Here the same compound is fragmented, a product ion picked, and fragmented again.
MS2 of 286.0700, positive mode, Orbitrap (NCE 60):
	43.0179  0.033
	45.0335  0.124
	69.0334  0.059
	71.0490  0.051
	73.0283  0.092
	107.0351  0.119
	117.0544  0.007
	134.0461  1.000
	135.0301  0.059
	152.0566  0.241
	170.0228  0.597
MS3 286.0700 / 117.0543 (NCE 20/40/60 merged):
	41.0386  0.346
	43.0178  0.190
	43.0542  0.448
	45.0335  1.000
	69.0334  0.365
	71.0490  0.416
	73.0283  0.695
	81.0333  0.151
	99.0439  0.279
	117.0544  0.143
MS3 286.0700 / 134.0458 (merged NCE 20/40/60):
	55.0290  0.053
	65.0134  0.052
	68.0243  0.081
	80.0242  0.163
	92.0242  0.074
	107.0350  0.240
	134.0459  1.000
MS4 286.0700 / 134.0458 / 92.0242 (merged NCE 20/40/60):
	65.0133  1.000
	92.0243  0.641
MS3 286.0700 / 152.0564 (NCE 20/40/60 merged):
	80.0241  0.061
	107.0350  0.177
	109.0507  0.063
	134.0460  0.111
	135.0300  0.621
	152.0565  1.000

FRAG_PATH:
C10H13ClN5O3+, minus C5H4ClN5 gives C5H9O3+
C10H13ClN5O3+, minus C5H9ClO3 gives C5H4N5+, minus CH2N2 gives C4H2N3+
1. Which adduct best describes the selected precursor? [M+H]+
2. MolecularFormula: C10H12ClN5O3
3. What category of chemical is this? Nucleosides, nucleotides, and analogues > Purine nucleosides > Purine 2-deoxyribonucleosides
4. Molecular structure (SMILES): Nc1nc(Cl)nc2c1ncn2C1CC(O)C(CO)O1
5. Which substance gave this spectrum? Cladribine
